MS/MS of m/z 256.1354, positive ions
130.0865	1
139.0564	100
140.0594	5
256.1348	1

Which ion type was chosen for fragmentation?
[M+H]+
Determine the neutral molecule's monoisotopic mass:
255.1271
Which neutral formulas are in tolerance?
C6H18FN7OS (+1.4 ppm), C13H18FNO3 (+4.1 ppm), C11H15F2N5 (-5.6 ppm), C10H22FNO3S (-9.1 ppm); 14 CHNOPSFCl formulas within 10 ppm
Anyone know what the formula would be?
C13H18FNO3
Annotated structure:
c1(CN(CC)C(=O)COC)ccc(OC)c(F)c1
Assigned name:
N-ethyl-N-[(3-fluoro-4-methoxyphenyl)methyl]-2-methoxyacetamide
MS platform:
Bruker timsTOF Pro 2
Energy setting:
20 eV
